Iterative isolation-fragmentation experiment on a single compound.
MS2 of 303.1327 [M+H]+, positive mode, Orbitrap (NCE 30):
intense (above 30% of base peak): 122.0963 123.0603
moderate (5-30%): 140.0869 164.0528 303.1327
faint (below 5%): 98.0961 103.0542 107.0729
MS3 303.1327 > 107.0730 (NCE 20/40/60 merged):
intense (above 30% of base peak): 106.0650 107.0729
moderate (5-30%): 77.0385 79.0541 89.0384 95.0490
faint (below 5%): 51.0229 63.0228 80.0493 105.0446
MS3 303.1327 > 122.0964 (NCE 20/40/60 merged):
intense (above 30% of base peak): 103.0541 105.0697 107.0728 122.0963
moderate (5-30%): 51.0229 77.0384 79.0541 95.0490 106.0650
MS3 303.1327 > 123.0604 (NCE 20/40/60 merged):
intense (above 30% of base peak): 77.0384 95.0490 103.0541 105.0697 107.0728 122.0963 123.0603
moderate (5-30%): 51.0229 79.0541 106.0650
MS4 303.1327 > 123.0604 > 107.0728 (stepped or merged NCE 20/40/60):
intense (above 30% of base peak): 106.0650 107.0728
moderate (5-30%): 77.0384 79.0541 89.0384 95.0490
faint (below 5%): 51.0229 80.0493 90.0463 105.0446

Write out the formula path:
C17H20FN2S+ -(C10H11FNS)-> C7H9N+
C17H20FN2S+ -(C9H8FNS)-> C8H12N+
C17H20FN2S+ -(C9H12N2S)-> C8H8F+
Molecular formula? C17H19FN2S. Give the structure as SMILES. Cc1ccc(C)c(NC(=S)NCCc2ccc(F)cc2)c1. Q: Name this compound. 1-(2,5-dimethylphenyl)-3-[2-(4-fluorophenyl)ethyl]thiourea.
